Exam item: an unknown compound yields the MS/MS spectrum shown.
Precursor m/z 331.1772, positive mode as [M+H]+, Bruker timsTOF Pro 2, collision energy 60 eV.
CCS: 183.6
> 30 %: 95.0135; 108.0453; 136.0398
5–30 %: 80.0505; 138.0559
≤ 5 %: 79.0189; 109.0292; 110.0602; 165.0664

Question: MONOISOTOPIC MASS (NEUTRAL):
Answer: 330.1692
Question: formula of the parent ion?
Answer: C17H23N4O3+
Question: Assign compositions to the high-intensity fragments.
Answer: 136.0398 C7H6NO2+; 108.0453 C6H6NO+; 80.0505 C5H6N+
Question: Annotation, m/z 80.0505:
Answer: C5H6N+
Question: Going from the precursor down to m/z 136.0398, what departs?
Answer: C10H17N3O
Question: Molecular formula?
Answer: C17H22N4O3
Question: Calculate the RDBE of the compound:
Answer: 9
Question: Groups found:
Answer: amide, pyridine, piperidine
Question: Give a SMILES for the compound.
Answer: CC(C)c1nc(C2CCCN(C(=O)c3ccc(=O)n(C)c3)C2)no1
Question: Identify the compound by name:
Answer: 1-methyl-5-{3-[5-(propan-2-yl)-1,2,4-oxadiazol-3-yl]piperidine-1-carbonyl}-1,2-dihydropyridin-2-one
